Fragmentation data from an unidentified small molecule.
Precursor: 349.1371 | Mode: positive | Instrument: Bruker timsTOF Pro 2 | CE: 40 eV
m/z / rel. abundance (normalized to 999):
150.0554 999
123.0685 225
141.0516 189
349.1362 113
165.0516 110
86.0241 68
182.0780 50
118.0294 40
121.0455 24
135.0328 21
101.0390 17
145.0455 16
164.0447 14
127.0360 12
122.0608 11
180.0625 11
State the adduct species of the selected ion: [M+H]+
Molecular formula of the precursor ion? C18H19F2N2O3+
Formula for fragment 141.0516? C8H7F2+
Top-ranked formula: C18H18F2N2O3
What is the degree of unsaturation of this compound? 10
Best-matching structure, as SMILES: COc1ccc(CC(=O)N2CC(O)CC2c2cc(F)ccc2F)nc1
Which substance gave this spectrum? 1-[2-(2,5-difluorophenyl)-4-hydroxypyrrolidin-1-yl]-2-(5-methoxypyridin-2-yl)ethan-1-one
